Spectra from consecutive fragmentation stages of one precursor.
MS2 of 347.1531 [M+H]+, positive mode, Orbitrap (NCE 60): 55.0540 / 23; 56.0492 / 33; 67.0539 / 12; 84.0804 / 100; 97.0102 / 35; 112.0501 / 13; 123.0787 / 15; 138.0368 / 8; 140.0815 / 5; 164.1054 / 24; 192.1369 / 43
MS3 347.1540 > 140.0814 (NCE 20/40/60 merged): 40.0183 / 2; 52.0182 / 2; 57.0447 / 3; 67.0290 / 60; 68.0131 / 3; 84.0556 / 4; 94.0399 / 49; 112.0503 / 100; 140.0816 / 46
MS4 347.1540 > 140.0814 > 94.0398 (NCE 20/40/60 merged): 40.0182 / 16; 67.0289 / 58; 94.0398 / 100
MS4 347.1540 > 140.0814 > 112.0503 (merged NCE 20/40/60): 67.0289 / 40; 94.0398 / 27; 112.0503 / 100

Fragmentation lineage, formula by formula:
C17H23N4O2S+ -(C11H13NOS)-> C6H10N3O+ -(C2H6O)-> C4H4N3+
C17H23N4O2S+ -(C11H13NOS)-> C6H10N3O+ -(C2H4)-> C4H6N3O+
FORMULA: C17H22N4O2S
NAME: 1-{4-[(3-ETHOXYPYRAZIN-2-YL)AMINO]PIPERIDIN-1-YL}-2-(THIOPHEN-2-YL)ETHAN-1-ONE
SMILES: CCOc1nccnc1NC1CCN(C(=O)Cc2cccs2)CC1
